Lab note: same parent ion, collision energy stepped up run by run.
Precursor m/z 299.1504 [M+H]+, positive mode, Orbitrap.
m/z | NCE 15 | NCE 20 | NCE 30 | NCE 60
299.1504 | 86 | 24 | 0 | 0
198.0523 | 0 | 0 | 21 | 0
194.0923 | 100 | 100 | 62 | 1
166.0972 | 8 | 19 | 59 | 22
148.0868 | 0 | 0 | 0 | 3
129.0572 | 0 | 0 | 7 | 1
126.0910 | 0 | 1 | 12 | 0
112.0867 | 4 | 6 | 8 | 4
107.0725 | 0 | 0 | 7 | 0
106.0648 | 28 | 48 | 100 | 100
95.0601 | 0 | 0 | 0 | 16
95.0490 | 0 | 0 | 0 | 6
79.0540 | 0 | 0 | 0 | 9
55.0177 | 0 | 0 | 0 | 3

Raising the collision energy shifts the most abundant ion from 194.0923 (C9H12N3O2+) to 106.0648 (C7H8N+).
Q: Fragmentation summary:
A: 194.0923 C9H12N3O2+, 166.0972 C8H12N3O+, 106.0648 C7H8N+, 95.0601 C5H7N2+
Q: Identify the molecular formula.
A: C16H18N4O2
Q: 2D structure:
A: Cc1n[nH]c(C)c1NC(=O)C1CC(=O)N(c2ccccc2)C1
